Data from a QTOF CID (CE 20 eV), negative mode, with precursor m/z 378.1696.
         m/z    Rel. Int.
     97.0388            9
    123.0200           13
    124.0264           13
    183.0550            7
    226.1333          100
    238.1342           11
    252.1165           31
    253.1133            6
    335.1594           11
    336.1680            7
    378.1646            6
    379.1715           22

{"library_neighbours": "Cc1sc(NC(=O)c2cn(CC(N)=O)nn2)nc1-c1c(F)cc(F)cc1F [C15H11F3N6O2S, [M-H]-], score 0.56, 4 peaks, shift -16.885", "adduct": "[M-H]-", "candidate_formulas": "C24H26FNS (-0.3 ppm), C19H21N7O2 (+3.2 ppm), C15H29ClF3NO4 (+8.3 ppm); 72 CHNOPSFCl formulas within 10 ppm", "formula": "C19H21N7O2", "smiles": "NC(=O)Cn1cc(C(=O)N2CCCCC2c2nc(-c3ccccc3)c[nH]2)nn1", "name": "2-{4-[2-(4-phenyl-1H-imidazol-2-yl)piperidine-1-carbonyl]-1H-1,2,3-triazol-1-yl}acetamide"}
